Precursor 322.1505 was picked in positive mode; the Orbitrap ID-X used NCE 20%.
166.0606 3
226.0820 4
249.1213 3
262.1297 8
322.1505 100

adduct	[M+H]+
candidate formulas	C14H27NO3S2 (0.0 ppm), C14H19N5O4 (-1.5 ppm), C13H22F2N3O2P (+4.5 ppm); 14 CHNOPSFCl formulas within 5 ppm
formula	C14H19N5O4
fragments	262.1297 C12H16N5O2+
smiles	COC(=O)Cn1c(N2CCCC2)nc2c1c(=O)n(C)c(=O)n2C
